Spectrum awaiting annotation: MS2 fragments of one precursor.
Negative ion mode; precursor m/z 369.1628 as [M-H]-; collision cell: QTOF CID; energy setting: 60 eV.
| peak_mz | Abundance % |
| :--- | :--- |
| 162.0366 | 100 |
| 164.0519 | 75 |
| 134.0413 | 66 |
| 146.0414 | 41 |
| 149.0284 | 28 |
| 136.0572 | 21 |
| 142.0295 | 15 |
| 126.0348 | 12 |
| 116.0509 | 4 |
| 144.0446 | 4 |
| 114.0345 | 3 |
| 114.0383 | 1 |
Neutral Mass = 370.1693
Precursor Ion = C21H22FN2O3-
Fragments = 164.0519 C9H7FNO-; 162.0366 C9H5FNO-; 149.0284 C8H4FNO-; 146.0414 C9H5FN-; 142.0295 C9H4NO-; 136.0572 C8H7FN-; 134.0413 C8H5FN-; 126.0348 C9H4N-
Formula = C21H23FN2O3
Rdbe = 11
Smiles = CC(C)OCc1cccc(CNC(=O)C2CC(=O)Nc3cc(F)ccc32)c1
